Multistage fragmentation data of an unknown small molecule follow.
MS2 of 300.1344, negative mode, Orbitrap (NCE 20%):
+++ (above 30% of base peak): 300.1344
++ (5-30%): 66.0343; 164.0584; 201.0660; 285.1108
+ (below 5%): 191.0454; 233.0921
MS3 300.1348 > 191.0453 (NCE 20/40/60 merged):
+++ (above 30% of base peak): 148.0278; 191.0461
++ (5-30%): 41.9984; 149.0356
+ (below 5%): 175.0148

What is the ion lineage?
C16H18N3O3- -(C7H11N)-> C9H7N2O3-
Adduct	[M-H]-
Formula	C16H19N3O3
Smiles	COc1ccc(NC(C)=O)cc1NC(=O)CCn1cccc1
Name	N-[5-(acetylamino)-2-methoxyphenyl]-3-(1H-pyrrol-1-yl)propanamide
